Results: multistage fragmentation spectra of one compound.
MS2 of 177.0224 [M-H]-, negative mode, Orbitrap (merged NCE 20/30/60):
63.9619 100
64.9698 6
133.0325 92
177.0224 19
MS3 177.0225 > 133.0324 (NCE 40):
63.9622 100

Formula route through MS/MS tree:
C6H9O4S- -(CO2)-> C5H9O2S-
1. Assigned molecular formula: C6H10O4S
2. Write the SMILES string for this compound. O=C(O)C1CCCS(=O)(=O)C1
